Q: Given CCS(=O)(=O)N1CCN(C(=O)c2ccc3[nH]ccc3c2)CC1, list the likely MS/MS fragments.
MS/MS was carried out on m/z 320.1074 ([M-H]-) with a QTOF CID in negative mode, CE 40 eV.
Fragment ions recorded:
320.1081 8 C15H18N3O3S-
228.1141 3 C13H14N3O-
226.0990 100 C13H12N3O-
184.0639 6 C11H8N2O-
183.0562 3 C11H7N2O-
177.0698 3 C6H13N2O2S-
171.0560 6 C10H7N2O-
115.0421 2
Ion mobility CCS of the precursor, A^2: 179.2
